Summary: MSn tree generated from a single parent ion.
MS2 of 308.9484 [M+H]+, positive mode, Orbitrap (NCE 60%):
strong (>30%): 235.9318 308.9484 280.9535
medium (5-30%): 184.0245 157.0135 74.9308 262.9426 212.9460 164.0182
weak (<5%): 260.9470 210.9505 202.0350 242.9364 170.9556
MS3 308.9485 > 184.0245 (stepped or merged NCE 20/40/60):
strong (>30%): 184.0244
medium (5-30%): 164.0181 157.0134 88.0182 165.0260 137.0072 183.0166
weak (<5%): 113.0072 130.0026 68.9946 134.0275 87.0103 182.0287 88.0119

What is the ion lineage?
C9H5BrF3N2O2+ -(CH2BrO2)-> C8H3F3N2+
Formula	C9H4BrF3N2O2
Smiles	O=C(O)c1cn2cc(Br)cc(C(F)(F)F)c2n1
